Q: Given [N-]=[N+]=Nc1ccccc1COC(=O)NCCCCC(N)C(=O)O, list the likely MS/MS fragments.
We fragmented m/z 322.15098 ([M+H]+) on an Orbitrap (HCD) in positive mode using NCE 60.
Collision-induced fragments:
M/Z,abundance,label
51.02293,0.06,C4H3+
53.03857,0.07,C4H5+
56.04945,0.03,C3H6N+
77.03851,0.25,C6H5+
82.06509,0.03,C5H8N+
84.08076,0.12,C5H10N+
94.06518,0.09,C6H8N+
95.04906,1.00,C6H7O+
96.04434,0.07,C5H6NO+
104.04954,0.23,C7H6N+
105.04476,0.18,
106.06516,0.21,C7H8N+
119.06054,0.05,
